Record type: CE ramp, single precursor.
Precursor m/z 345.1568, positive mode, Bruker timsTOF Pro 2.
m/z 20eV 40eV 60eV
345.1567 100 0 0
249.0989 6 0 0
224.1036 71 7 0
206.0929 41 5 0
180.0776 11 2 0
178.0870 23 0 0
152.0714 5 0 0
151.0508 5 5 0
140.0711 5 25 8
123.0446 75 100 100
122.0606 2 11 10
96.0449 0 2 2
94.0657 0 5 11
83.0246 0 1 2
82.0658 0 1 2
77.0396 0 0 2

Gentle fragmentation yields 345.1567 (C17H21N4O4+) as the main ion, while stronger fragmentation makes 123.0446 (C7H7O2+) the main ion.
{"adduct": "[M+H]+", "fragments": "206.0929 C10H12N3O2+, 180.0776 C8H10N3O2+, 178.0870 C10H12NO2+, 140.0711 C7H10NO2+, 123.0446 C7H7O2+, 122.0606 C7H8NO+, 94.0657 C6H8N+", "formula": "C17H20N4O4", "smiles": "Cc1noc(C2CC(=O)N(C3CN(C(=O)c4oc(C)cc4C)C3)C2)n1"}
